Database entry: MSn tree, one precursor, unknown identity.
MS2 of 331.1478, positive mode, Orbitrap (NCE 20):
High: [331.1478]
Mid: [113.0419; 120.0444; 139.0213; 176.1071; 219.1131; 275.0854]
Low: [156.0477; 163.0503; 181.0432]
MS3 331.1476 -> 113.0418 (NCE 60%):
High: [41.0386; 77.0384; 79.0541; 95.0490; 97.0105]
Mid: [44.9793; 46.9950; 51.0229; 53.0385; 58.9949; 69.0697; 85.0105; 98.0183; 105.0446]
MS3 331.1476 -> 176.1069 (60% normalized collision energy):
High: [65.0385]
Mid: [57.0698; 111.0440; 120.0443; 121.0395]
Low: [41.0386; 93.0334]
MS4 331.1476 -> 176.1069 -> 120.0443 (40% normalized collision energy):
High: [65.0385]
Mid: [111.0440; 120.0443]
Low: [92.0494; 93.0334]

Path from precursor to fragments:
C18H23N2O2S+ -(C12H14N2O2)-> C6H9S+
C18H23N2O2S+ -(C7H9NOS)-> C11H14NO+ -(C4H8)-> C7H6NO+
- Fragmented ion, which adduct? [M+H]+
- What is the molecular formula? C18H22N2O2S
- Annotation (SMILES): Cc1scc(C(=O)NN=Cc2ccc(OCC(C)C)cc2)c1C
